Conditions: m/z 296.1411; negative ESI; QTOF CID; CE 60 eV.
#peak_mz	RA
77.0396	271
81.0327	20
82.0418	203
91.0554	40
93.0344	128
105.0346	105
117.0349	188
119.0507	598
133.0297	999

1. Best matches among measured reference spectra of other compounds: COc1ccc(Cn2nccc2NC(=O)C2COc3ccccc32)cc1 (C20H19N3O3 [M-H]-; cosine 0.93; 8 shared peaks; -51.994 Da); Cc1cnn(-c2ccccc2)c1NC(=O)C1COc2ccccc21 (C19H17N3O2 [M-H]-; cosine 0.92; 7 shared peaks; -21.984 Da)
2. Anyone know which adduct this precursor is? [M-H]-
3. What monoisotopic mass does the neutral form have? 297.1477
4. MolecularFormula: C17H19N3O2
5. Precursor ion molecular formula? C17H18N3O2-
6. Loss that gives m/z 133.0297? C9H13N3
7. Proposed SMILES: CC(C1CC1)n1nccc1NC(=O)C1COc2ccccc21
